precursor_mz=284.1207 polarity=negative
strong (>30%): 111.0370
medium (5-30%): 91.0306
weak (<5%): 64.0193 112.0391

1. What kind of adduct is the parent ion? [M-H]-
2. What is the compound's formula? C16H16FN3O
3. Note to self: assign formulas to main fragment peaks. 111.0370 C5H4FN2-; 91.0306 C5H3N2-
4. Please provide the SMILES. O=C(NCC1CC1c1ccccc1)Nc1ccncc1F
5. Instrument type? Bruker timsTOF Pro 2
6. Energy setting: 60 eV
7. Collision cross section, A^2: 170.8
